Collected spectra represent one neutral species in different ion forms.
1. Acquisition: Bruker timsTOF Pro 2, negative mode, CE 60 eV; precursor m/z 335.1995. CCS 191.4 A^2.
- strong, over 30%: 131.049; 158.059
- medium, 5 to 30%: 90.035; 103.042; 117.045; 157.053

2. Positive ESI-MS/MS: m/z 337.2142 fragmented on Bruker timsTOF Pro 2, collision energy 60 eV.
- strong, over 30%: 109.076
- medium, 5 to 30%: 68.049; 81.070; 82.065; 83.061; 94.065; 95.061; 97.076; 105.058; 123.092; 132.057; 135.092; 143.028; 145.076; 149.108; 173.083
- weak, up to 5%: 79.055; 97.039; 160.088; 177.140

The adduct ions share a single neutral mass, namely 336.2068 from 335.1995 as [M-H]-, 336.2069 from 337.2142 as [M+H]+.
What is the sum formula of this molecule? C19H24N6. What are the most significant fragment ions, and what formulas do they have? from the [M-H]- precursor, 158.059 C8H6N4-; 157.053 C8H5N4-; 117.045 C7H5N2-; 103.042 C7H5N-; 90.035 C6H4N-. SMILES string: Cn1cc(CNc2cccc(-c3nnc[nH]3)c2)c(C2CCCCC2)n1.
